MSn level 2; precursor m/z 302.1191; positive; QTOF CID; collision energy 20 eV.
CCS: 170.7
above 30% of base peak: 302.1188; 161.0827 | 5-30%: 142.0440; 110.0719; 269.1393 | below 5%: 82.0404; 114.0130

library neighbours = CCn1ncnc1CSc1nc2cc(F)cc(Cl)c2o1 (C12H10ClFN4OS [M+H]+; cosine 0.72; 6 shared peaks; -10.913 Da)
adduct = [M+H]+
neutral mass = 301.1110
formula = C13H15N7S
precursor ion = C13H16N7S+
groups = thioether, pyridine
smiles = CCn1ncnc1CSc1nnc(-c2cccnc2)n1C
name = 3-(5-{[(1-ethyl-1H-1,2,4-triazol-5-yl)methyl]sulfanyl}-4-methyl-4H-1,2,4-triazol-3-yl)pyridine
